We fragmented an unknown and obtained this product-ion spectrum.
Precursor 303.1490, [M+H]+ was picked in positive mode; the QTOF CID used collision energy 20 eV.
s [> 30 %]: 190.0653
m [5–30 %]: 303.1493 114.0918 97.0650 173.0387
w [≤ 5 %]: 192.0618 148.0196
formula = C12H22N4O3S
smiles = O1CCC(CN)(NS(=O)(=O)c2cn(C(C)C)cn2)CC1
